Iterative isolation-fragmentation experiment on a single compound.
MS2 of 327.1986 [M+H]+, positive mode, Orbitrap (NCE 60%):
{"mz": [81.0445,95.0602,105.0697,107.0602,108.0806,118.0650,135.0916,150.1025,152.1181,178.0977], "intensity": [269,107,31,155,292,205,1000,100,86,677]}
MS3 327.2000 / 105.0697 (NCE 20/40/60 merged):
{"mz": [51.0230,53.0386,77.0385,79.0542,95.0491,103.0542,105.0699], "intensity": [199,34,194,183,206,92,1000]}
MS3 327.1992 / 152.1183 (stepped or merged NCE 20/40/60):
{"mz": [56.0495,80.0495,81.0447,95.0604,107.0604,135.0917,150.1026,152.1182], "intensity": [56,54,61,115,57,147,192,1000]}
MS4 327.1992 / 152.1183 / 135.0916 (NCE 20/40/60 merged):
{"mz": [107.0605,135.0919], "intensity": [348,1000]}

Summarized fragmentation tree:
C16H25F2N4O+, minus C8H11F2NO gives C8H14N3+, minus H3N gives C8H11N2+
1. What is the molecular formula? C16H24F2N4O
2. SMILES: C1CCCC(F)(F)C1CNC(=O)N1CCC(c2cnc[nH]2)CC1
